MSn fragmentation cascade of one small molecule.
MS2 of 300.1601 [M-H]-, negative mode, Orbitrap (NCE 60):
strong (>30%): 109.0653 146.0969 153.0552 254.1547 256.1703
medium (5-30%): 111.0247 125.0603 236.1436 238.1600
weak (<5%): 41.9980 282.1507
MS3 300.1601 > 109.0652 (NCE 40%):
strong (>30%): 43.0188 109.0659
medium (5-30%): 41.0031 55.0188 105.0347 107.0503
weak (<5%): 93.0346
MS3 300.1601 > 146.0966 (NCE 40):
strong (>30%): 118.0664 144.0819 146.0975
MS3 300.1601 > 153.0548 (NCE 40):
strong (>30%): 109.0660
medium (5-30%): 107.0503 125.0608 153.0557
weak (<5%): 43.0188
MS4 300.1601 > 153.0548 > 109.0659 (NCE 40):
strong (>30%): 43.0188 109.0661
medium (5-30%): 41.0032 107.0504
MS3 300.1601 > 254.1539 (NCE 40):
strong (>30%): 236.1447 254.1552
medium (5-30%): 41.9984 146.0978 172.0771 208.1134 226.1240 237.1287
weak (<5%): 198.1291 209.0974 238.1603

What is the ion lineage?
C18H22NO3- -(C11H13NO2)-> C7H9O-
C18H22NO3- -(C8H10O3)-> C10H12N-
C18H22NO3- -(C10H13N)-> C8H9O3- -(CO2)-> C7H9O-
C18H22NO3- -(CH2O2)-> C17H20NO-
{"formula": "C18H23NO3", "smiles": "O=C(O)C1CCCCC1C(=O)Nc1cccc2c1CCCC2"}
